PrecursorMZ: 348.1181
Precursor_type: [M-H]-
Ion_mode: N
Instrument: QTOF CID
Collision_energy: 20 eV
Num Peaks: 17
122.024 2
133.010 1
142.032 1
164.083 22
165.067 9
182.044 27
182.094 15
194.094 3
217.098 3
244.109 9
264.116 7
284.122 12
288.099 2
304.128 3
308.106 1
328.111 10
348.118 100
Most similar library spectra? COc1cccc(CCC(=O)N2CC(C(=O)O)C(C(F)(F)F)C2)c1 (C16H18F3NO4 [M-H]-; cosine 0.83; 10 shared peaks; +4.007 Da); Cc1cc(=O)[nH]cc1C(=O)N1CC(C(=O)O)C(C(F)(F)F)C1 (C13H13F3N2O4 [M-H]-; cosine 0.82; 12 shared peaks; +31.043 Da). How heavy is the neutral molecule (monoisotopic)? 349.1249. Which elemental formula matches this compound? C14H18F3N3O4. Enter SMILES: c1(CCC(=O)N2CC(C(=O)O)C(C(F)(F)F)C2)nc(C(C)C)no1.
